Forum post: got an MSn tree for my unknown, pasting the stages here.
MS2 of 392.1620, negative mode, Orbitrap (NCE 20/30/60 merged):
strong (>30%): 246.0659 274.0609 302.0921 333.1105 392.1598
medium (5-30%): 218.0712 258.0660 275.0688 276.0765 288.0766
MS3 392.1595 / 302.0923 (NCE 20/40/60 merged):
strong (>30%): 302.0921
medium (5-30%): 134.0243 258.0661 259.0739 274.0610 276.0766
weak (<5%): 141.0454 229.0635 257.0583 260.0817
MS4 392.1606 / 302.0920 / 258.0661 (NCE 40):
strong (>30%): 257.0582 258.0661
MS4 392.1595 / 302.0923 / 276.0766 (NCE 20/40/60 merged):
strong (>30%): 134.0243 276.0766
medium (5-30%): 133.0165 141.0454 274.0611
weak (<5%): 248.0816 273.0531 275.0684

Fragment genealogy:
C22H22N3O4-, minus C4H10O2 gives C18H12N3O2-, minus C2H4O gives C16H8N3O-
C22H22N3O4-, minus C4H10O2 gives C18H12N3O2-, minus C2H2 gives C16H10N3O2-
adduct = [M-H]-
formula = C22H23N3O4
class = Diazanaphthalenes / Benzodiazines
smiles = C#Cc1cccc(Nc2ncnc3cc(OCCOC)c(OCCOC)cc23)c1
name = Erlotinib
